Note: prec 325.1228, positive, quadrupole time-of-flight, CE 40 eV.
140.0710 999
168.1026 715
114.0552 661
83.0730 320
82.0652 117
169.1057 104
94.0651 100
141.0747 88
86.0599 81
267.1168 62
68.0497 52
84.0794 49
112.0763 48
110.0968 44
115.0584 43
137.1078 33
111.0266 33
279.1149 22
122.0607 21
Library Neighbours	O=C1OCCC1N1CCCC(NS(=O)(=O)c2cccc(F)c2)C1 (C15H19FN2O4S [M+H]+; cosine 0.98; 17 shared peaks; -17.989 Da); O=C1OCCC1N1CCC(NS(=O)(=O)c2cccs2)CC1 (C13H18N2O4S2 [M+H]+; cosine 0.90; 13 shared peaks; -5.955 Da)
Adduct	[M+H]+
Formula	C15H20N2O4S
Groups	lactone, tertiary amine, sulfonamide, benzene ring, piperidine
Smiles	O=C1OCCC1N1CCCC(NS(=O)(=O)c2ccccc2)C1
